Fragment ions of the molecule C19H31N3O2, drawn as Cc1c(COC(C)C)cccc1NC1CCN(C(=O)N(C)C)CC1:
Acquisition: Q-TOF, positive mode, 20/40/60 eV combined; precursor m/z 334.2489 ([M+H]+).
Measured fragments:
peak_mz = 72.0448,110.0609,155.1188,160.1130,229.1348,261.1600,274.1920,334.2499
rel_int = 94,53,69,100,17,26,50,21
ann = C3H6NO+,C6H8NO+,C8H15N2O+,C11H14N+,C14H17N2O+,C15H21N2O2+,C16H24N3O+,C19H32N3O2+
